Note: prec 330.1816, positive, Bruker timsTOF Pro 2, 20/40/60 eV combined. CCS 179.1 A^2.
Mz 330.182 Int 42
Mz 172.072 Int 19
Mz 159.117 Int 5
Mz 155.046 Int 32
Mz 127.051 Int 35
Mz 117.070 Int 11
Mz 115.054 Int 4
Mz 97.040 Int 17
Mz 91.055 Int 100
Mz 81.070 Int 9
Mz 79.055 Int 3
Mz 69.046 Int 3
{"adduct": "[M+H]+", "neutral_mass": "329.1739", "formula": "C18H23N3O3", "fragments": "172.072 C6H10N3O3+, 159.117 C12H15+, 155.046 C6H7N2O3+, 127.051 C5H7N2O2+, 117.070 C9H9+, 97.040 C4H5N2O+, 91.055 C7H7+, 81.070 C6H9+", "diagnostic_ions": "91.055 = benzyl/tropylium", "rdbe": "9", "smiles": "Cc1noc(COCC(=O)NCC2(Cc3ccccc3)CCC2)n1"}
